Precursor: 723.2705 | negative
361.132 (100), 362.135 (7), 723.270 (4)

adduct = [2M-H]-
formula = C17H19FN4O4
rdbe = 10
instrument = Bruker timsTOF Pro 2
collision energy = 20 eV
ccs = 240.3
